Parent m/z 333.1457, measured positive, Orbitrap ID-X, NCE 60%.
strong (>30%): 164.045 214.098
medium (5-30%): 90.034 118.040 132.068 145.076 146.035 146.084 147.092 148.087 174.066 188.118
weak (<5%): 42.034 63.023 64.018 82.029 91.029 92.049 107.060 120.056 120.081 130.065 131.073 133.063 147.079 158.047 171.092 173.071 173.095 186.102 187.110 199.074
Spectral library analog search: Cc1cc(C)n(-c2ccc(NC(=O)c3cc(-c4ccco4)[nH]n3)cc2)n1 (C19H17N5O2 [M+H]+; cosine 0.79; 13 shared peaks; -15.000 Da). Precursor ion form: [M+H]+. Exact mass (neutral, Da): 332.1386. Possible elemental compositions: C18H16N6O (-0.4 ppm), C15H25FN2OS2 (-2.4 ppm), C9H22ClFN6O4 (+2.8 ppm); 30 CHNOPSFCl formulas within 5 ppm. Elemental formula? C18H16N6O. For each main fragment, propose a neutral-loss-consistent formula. 214.098 C12H12N3O+; 199.074 C11H9N3O+; 188.118 C11H14N3+; 173.095 C10H11N3+; 146.035 C7H4N3O+; 120.056 C6H6N3+; 118.040 C6H4N3+; 90.034 C6H4N+. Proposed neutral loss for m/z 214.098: C6H5N3. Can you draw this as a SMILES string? Cc1cc(C)n(-c2ccc(NC(=O)c3[nH]nc4ncccc34)cc2)n1.
